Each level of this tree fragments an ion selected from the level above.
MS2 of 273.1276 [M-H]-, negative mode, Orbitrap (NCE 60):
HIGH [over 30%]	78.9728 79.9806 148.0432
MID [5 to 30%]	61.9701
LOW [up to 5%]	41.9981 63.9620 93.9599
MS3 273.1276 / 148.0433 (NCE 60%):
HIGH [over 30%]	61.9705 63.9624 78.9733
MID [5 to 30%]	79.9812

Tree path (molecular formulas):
C12H21N2O3S-, minus C7H11NO gives C5H10NO2S-
- Molecular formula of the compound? C12H22N2O3S
- In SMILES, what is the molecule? O=C(NCC1CCCC1)NS(=O)(=O)C1CCCC1
- Best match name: 1-(cyclopentanesulfonyl)-3-(cyclopentylmethyl)urea
